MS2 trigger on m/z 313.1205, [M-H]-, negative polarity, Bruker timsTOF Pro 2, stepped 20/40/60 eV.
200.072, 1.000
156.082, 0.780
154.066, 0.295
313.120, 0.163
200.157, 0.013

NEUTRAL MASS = 314.1267
CANDIDATE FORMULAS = C10H18N8O2S (+1.4 ppm), C17H18N2O4 (+3.6 ppm), C18H19FN2S (+7.9 ppm), C8H17F3N8S (+9.2 ppm), C10H23FN4O2S2 (+10.0 ppm); 49 CHNOPSFCl formulas within 10 ppm
FORMULA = C17H18N2O4
SMILES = Cn1c(C(=O)N2CCOCC2C(=O)O)ccc1-c1ccccc1
